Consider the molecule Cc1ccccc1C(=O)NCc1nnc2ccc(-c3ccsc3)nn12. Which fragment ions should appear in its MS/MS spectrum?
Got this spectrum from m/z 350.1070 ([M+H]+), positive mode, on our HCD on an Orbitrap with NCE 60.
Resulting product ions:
65.0383 2
78.0335 4
91.0539 44 C7H7+
107.0488 2 C7H7O+
109.0645 15
119.0488 100 C8H7O+
215.0387 3 C10H7N4S+
